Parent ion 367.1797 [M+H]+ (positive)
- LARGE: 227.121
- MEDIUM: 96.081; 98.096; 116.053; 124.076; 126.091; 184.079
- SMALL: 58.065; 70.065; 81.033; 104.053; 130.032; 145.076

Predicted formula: C17H26N4O3S. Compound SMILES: O=C(C1CCCN(Cc2nnc(C3CCOC3)o2)C1)N1CCSCC1. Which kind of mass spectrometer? Orbitrap ID-X. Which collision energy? NCE 60%.
